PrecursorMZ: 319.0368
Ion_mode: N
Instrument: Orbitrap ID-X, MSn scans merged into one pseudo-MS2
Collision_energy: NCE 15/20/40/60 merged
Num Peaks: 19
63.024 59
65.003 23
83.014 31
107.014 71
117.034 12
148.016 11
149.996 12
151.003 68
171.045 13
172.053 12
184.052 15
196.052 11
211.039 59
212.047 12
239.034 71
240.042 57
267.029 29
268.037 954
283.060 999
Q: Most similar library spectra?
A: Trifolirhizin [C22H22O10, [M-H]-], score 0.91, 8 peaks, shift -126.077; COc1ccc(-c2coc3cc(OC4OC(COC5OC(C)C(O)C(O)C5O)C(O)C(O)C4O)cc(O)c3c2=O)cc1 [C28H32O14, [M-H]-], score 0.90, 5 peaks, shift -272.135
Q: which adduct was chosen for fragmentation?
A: [M+Cl]-
Q: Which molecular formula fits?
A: C16H12O5
Q: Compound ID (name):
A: acacetin
Q: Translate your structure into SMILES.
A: COc1ccc(-c2cc(=O)c3c(O)cc(O)cc3o2)cc1
